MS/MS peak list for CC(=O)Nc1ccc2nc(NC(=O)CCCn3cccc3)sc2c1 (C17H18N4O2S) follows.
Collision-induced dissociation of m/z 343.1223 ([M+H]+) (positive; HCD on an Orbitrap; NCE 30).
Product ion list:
117.0695   5%
136.0753   73%
208.0539   100%
276.0806   6%
